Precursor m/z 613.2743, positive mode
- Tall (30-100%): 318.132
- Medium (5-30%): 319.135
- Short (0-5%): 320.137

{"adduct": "[2M+Na]+", "formula": "C15H21NO5", "instrument": "Bruker timsTOF Pro 2", "collision_energy": "20 eV", "ccs": "233.2"}
